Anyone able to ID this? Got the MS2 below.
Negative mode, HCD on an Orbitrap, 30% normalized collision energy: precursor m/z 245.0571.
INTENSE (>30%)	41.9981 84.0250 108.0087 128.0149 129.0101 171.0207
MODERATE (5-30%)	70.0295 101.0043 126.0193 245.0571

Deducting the [M-H]- adduct from the precursor gives 245.0571 + 1.0073 = 246.0644 Da.
Mass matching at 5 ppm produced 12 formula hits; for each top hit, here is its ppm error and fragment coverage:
C5H16ClN4O3P -1.9 ppm, 66%
C9H11FN2O5 -3.3 ppm, 100%
C7H11ClN6O2 +4.8 ppm, 85%
Formula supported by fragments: C9H11FN2O5, -3.3 ppm, RDBE 5.
Which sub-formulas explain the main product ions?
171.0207 C6H4FN2O3-, loss of C3H6O2
129.0101 C4H2FN2O2-, loss of C5H8O3
128.0149 C5H3FNO2-, loss of C4H7NO3
108.0087 C5H2NO2-, loss of C4H8FNO3
41.9981 CNO-, loss of C8H10FNO4; cyanate
Give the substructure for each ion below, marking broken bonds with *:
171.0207 *C(O)C(*)n1cc(F)c(=O)[nH]c1=O
129.0101 *n1cc(F)c(=O)[nH]c1=O
Chemical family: 5-deoxyribonucleosides
Taken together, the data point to doxifluridine (C9H11FN2O5; c1c(F)c(=O)[nH]c(=O)n1C1OC(C)C(O)C1O).
